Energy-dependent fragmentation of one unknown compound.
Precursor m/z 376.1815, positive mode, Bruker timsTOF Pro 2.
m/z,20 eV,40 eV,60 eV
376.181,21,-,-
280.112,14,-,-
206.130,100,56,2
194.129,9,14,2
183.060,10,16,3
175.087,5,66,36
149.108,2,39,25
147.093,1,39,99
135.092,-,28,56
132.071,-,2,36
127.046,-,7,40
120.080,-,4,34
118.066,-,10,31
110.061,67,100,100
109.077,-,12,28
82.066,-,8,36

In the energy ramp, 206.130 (C11H16N3O+) starts as the base peak and 110.061 (C6H8NO+) ends as it.
ADDUCT	[M+H]+
FRAGMENTS	280.112 C13H18N3O2S+; 206.130 C11H16N3O+; 194.129 C10H16N3O+; 183.060 C8H11N2OS+; 175.087 C10H11N2O+; 149.108 C9H13N2+; 147.093 C9H11N2+; 135.092 C8H11N2+
FORMULA	C18H25N5O2S
SMILES	Cc1nc(C)c(CC(=O)NCC2CC(=O)N(C)C2c2cnn(C)c2C)s1
